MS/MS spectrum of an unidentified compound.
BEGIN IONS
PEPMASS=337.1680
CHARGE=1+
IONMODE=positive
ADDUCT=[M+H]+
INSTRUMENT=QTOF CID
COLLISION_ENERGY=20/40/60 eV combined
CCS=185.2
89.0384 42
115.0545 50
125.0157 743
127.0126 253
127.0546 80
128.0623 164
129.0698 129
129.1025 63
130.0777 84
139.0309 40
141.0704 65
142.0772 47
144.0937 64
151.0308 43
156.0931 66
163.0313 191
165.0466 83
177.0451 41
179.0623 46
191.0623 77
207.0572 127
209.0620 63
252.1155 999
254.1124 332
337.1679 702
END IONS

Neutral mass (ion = [M+H]+): 337.1680 - 1.0073 = 336.1607 Da.
Neutral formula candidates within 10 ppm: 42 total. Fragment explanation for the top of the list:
C18H25ClN2O2 +0.8 ppm, 84%
C17H25N2O3P +1.3 ppm, 82%
C9H18F2N10O2 +7.4 ppm, 84%
Equal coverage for C18H25ClN2O2 and C9H18F2N10O2 in the MS/MS; the formula we report is C18H25ClN2O2 (+0.8 ppm, RDBE 7).
Fragment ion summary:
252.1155 C14H19ClNO+, loss of C4H7NO
207.0572 C12H12ClO+, loss of C6H14N2O
165.0466 C10H10Cl+, loss of C8H16N2O2
163.0313 C10H8Cl+, loss of C8H18N2O2
130.0777 C10H10+, loss of C8H16ClN2O2
129.0698 C10H9+, loss of C8H17ClN2O2
128.0623 C10H8+, loss of C8H18ClN2O2
127.0546 C10H7+, loss of C8H19ClN2O2
125.0157 C7H6Cl+, loss of C11H20N2O2; chlorobenzyl
The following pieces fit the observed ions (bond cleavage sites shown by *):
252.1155 *C(C)NCC1(c2cccc(Cl)c2)CCOCC1
207.0572 *CC1(c2cccc(Cl)c2)CCOCC1
Assigned: 2-({[4-(3-chlorophenyl)oxan-4-yl]methyl}amino)-N-cyclopropylpropanamide / C18H25ClN2O2 / CC(NCC1(c2cccc(Cl)c2)CCOCC1)C(=O)NC1CC1
The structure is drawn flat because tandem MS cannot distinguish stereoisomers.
